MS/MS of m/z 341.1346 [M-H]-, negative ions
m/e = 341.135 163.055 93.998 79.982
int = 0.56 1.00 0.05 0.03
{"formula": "C16H23FN2O3S", "fragments": "163.055 C5H11N2O2S-; 93.998 CH4NO2S-", "rdbe": "6", "smiles": "CC(CC(=O)N1CCCC1CS(N)(=O)=O)Cc1cccc(F)c1", "instrument": "Bruker timsTOF Pro 2", "collision_energy": "20 eV", "ccs": "180.8"}
